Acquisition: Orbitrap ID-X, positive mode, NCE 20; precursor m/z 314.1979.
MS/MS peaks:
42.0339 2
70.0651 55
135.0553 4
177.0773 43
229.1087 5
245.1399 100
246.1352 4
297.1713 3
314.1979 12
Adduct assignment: [M+H]+. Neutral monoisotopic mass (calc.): 313.1903. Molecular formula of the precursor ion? C17H24N5O+. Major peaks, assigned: 246.1352 C12H16N5O+; 245.1399 C13H17N4O+; 229.1087 C12H13N4O+; 177.0773 C8H9N4O+; 70.0651 C4H8N+. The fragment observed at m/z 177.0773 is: C8H9N4O+. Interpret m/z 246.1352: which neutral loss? C5H8. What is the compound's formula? C17H23N5O. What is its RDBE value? 9. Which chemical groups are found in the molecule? primary amine; aniline nitrogen; pyridine. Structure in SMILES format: n1c(C2(N)CCC2)noc1-c1ccnc(N(C)C2CCCC2)c1. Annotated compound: 4-[3-(1-aminocyclobutyl)-1,2,4-oxadiazol-5-yl]-N-cyclopentyl-N-methylpyridin-2-amine.
